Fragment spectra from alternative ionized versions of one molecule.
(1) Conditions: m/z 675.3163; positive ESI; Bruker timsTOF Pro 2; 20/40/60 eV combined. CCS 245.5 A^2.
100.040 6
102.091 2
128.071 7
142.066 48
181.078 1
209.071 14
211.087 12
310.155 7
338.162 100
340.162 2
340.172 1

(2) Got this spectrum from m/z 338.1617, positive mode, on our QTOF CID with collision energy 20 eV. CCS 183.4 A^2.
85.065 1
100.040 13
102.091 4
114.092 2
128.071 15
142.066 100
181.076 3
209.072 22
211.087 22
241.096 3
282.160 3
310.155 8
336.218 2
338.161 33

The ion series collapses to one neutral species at 337.1545 from 675.3163 as [2M+H]+, 337.1544 from 338.1617 as [M+H]+.
Q: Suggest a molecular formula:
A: C18H19N5O2
Q: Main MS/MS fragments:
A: from the [2M+H]+ precursor, 338.162 C18H20N5O2+, 142.066 C10H8N+, 128.071 C6H10NO2+, 100.040 C4H6NO2+
Q: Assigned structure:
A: COC1CCN(C(=O)c2cn(Cc3ccc4ncccc4c3)nn2)C1
Q: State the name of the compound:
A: 6-{[4-(3-methoxypyrrolidine-1-carbonyl)-1H-1,2,3-triazol-1-yl]methyl}quinoline
